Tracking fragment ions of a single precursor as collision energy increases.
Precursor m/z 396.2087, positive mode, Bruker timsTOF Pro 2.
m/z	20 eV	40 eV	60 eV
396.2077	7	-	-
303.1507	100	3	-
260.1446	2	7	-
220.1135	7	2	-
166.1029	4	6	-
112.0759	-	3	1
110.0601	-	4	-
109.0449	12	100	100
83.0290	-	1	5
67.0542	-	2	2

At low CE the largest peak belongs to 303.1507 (C17H20FN2O2+); by high CE, 109.0449 (C7H6F+) is largest.
ADDUCT: [M+H]+
FRAGMENTS: 303.1507 C17H20FN2O2+; 109.0449 C7H6F+
FORMULA: C23H26FN3O2
SMILES: O=C(Nc1ccccc1)N1CCC(C(=O)N(Cc2ccc(F)cc2)C2CC2)CC1
